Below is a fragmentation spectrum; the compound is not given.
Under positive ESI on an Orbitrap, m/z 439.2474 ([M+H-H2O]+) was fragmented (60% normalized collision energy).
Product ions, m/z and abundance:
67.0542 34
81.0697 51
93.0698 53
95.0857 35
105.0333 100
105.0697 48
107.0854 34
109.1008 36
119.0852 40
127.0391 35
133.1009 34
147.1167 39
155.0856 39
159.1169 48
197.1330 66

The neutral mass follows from [M+H-H2O]+ as 439.2474 + 17.0033 = 456.2507 Da.
57 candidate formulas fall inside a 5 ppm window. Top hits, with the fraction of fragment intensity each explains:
C25H38F2O3S -0.6 ppm, 100%
C22H37ClN4O4 +0.8 ppm, 100%
C27H36O6 -1.1 ppm, 100%
Coverage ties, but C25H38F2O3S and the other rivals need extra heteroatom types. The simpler C27H36O6 is right (-1.1 ppm; RDBE 10).
Fragment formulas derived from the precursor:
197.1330 C15H17+, loss of C12H18O5
159.1169 C12H15+, loss of C15H20O5
155.0856 C12H11+, loss of C15H24O5
147.1167 C11H15+, loss of C16H20O5
119.0852 C9H11+, loss of C18H24O5
105.0697 C8H9+, loss of C19H26O5
105.0333 C7H5O+, loss of C20H30O4; benzoyl
93.0698 C7H9+, loss of C20H26O5
81.0697 C6H9+, loss of C21H26O5
Substructures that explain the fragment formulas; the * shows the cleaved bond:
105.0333 *C(=O)c1ccccc1
81.0697 *CC=C(C)CC*
Assign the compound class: Prenol lipids / Diterpenoids
The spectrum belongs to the C27H36O6 compound C=C1C(O)C(OC(=O)c2ccccc2)C2C(C)(C(=O)O)CCCC2(C)C1CCC(C)=CCO.
Positional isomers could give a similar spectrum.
